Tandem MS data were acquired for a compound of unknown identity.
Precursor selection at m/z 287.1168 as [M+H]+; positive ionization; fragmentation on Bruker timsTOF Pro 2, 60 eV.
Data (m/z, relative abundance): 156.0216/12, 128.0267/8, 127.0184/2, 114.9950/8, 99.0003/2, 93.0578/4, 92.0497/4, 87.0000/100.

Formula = C13H19ClN2O3
Smiles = COc1ncc(CN2CC(CO)C(CO)C2)cc1Cl
